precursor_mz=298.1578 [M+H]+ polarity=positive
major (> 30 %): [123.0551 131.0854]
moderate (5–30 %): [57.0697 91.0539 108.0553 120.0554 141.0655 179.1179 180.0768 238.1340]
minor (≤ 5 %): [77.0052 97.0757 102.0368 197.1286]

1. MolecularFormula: C14H23N3O2S
2. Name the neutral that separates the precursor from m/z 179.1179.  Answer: C4H9NOS
3. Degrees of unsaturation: 5
4. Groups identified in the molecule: amide, pyrazole
5. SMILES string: c1(CC)c(C(=O)N2CC[S+]([O-])CC2)cnn1CC(C)C
6. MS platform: Orbitrap ID-X
7. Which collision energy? NCE 45
